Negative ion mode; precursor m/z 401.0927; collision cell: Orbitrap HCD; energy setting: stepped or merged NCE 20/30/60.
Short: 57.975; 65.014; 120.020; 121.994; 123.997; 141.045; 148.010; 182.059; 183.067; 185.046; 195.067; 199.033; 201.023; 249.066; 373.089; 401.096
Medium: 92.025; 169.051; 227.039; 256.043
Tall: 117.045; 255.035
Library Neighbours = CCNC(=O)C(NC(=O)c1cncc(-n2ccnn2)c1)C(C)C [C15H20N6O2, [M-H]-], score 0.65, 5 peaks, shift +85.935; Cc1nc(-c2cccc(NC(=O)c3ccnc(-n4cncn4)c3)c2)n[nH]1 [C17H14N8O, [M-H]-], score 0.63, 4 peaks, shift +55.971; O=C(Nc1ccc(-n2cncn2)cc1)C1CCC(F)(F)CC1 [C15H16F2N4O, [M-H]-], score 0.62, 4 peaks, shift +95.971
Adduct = [M-H]-
Neutral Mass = 402.1011
Candidate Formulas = C8H22ClF3N8OS2 (+0.3 ppm), C11H18N10O3S2 (-1.2 ppm), C10H17ClF6N6O2 (-1.5 ppm), C19H14N8OS (-2.9 ppm), C15H17ClF2N6O3 (-4.7 ppm); 106 CHNOPSFCl formulas within 5 ppm
Formula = C19H14N8OS
Smiles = O=c1cc(CSc2nnnn2-c2ccccc2)nc2nc(-c3ccccc3)[nH]n12
